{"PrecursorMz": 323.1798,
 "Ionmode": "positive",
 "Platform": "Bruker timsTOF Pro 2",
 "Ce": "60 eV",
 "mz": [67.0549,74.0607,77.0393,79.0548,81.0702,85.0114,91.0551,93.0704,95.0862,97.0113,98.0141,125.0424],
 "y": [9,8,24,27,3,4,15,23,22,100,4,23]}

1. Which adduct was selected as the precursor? [M+H]+
2. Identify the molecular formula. C17H26N2O2S
3. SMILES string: CC(CNC(=O)NC1CCOC2(CCCC2)C1)c1ccsc1
